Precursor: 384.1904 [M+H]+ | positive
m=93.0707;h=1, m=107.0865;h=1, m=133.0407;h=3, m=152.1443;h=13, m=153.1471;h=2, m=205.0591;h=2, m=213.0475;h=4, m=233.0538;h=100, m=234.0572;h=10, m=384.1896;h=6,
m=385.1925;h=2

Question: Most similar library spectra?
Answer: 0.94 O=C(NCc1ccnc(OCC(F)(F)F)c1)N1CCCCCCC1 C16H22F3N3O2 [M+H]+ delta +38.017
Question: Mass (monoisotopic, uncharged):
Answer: 383.1821
Question: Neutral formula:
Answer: C19H24F3N3O2
Question: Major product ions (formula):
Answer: 233.0538 C9H8F3N2O2+; 213.0475 C9H7F2N2O2+; 152.1443 C10H18N+
Question: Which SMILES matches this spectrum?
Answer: FC(F)(F)COc1cc(CNC(=O)N2CCCC3(CC=CCC3)C2)ccn1
Question: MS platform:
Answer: Bruker timsTOF Pro 2
Question: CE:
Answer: 40 eV
Question: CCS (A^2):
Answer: 191.8
